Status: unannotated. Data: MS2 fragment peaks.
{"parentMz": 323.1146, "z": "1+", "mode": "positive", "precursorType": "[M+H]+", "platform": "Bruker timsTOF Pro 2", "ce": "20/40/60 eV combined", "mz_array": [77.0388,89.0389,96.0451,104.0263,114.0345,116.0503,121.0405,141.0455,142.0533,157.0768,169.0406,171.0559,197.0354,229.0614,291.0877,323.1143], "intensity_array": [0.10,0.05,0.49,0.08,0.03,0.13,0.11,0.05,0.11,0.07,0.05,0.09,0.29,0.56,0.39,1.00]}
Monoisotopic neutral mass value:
322.1066
Give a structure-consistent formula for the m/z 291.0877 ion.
C16H11N4O2+
Characteristic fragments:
77.0388 = phenyl
Anyone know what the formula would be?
C17H14N4O3
Rings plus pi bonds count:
13
Connectivity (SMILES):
COC(=O)c1cc(C(=O)Nc2ccncc2)n(-c2ccccc2)n1
Compound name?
methyl 1-phenyl-5-[(pyridin-4-yl)carbamoyl]-1H-pyrazole-3-carboxylate
